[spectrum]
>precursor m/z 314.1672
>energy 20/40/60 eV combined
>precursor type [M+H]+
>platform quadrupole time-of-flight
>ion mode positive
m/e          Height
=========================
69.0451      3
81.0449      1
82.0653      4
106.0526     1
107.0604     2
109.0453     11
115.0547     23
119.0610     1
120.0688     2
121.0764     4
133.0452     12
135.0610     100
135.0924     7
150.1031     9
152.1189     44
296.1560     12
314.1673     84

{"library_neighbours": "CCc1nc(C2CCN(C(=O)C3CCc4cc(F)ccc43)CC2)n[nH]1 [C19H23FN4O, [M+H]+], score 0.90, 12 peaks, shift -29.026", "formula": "C18H20FN3O", "precursor_ion": "C18H21FN3O+", "fragments": "296.1560 C18H19FN3+, 150.1031 C8H12N3+, 135.0610 C9H8F+, 133.0452 C9H6F+, 121.0764 C7H9N2+, 115.0547 C9H7+, 109.0453 C7H6F+, 82.0653 C5H8N+", "name": "1-(5-fluoro-2,3-dihydro-1H-indene-1-carbonyl)-4-(1H-imidazol-2-yl)piperidine", "smiles": "O=C(C1CCc2cc(F)ccc21)N1CCC(c2ncc[nH]2)CC1"}
